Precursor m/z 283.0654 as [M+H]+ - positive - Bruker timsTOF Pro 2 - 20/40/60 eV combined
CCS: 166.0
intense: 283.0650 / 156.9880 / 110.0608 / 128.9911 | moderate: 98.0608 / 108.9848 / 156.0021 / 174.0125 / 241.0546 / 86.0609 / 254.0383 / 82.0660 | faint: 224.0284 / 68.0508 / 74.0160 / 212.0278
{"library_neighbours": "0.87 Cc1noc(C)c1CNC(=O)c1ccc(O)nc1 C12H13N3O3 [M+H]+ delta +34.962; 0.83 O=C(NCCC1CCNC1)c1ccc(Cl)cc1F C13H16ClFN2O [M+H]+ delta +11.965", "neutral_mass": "282.0571", "formula": "C13H12ClFN2O2", "name": "4-chloro-N-[(3,5-dimethyl-1,2-oxazol-4-yl)methyl]-3-fluorobenzamide", "smiles": "Cc1noc(C)c1CNC(=O)c1ccc(Cl)c(F)c1"}
